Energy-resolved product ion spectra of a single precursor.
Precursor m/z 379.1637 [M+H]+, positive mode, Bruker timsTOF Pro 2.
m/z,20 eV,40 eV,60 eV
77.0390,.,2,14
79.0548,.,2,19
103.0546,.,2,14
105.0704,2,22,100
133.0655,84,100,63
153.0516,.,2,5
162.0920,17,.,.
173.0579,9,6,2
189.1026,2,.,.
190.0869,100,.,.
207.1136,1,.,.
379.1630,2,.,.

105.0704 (C8H9+) becomes the base peak at high energy, while 190.0869 (C11H12NO2+) holds that role at low energy.
For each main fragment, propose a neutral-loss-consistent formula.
190.0869 C11H12NO2+, 105.0704 C8H9+, 103.0546 C8H7+, 79.0548 C6H7+, 77.0390 C6H5+
Molecular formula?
C20H21F3N2O2
Putative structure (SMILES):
Cc1cc(C)cc(C(=O)NCC(=O)NC(C)c2cccc(C(F)(F)F)c2)c1
